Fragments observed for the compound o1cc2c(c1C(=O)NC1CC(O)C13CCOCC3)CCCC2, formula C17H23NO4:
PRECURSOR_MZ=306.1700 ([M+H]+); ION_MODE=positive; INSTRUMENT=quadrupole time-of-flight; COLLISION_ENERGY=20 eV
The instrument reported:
123.081 : 12
149.060 : 59
166.087 : 35
178.087 : 5
258.150 : 6
288.160 : 25
306.171 : 100
Ion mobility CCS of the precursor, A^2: 173.0
